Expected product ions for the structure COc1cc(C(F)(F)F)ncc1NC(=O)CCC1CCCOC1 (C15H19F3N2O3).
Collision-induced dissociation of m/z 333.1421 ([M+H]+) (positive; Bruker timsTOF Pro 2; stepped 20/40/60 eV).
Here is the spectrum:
Mass	Relative	Annotation
79.0545	50	C6H7+
81.0702	38	C6H9+
95.0859	95	C7H11+
97.0651	424	C6H9O+
123.0811	44
130.0341	91
141.0915	118	C8H13O2+
158.0291	213	C6H4F2N2O+
173.0528	612
178.0356	109	C6H5F3N2O+
179.0423	72	C6H6F3N2O+
191.0433	35	C7H6F3N2O+
193.0589	999	C7H8F3N2O+
204.0142	27	C7H3F3N2O2+
219.0380	62	C8H6F3N2O2+
333.1430	886	C15H20F3N2O3+
Ion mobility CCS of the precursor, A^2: 174.5
